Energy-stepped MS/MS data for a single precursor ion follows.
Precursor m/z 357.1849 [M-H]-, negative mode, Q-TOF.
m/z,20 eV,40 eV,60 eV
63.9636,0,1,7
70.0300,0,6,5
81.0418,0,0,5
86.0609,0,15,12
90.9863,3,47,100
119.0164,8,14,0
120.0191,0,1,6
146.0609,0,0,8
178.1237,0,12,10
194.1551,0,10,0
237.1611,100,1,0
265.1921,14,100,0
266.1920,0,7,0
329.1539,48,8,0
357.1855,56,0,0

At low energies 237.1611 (C13H21N2O2-) dominates the spectrum; 90.9863 (C2H3O2S-) does so at high energies.
{"fragments": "329.1539 C15H25N2O4S-, 265.1921 C15H25N2O2-, 237.1611 C13H21N2O2-, 194.1551 C12H20NO-, 178.1237 C11H16NO-, 119.0164 C4H7O2S-, 90.9863 C2H3O2S-, 86.0609 C4H8NO-", "formula": "C17H30N2O4S", "smiles": "CCCC(=O)NCC1CCC(CNC(=O)C2CCCS2(=O)=O)CC1"}
